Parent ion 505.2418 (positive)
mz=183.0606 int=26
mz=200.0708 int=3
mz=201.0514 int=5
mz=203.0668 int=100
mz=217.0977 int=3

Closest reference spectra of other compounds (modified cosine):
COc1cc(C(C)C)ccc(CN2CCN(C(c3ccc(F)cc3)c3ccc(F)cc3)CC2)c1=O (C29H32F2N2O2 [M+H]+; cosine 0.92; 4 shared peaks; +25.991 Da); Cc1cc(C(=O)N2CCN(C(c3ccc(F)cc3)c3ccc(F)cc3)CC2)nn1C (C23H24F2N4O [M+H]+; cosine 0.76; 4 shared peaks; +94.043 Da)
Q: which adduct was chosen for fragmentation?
[M+H]+
Best-fit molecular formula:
C29H30F2N4O2
How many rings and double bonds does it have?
16
What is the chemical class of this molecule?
Benzene and substituted derivatives / Diphenylmethanes
Groups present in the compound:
amide, primary amine, tertiary amine, benzene ring, piperazine, aryl fluoride
Which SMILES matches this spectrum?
NC(CC(=O)N1CCN(C(c2ccc(F)cc2)c2ccc(F)cc2)CC1)C(=O)N1Cc2ccccc2C1
Compound:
1G244
Instrument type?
Orbitrap ID-X
CE:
merged NCE 20/30/60
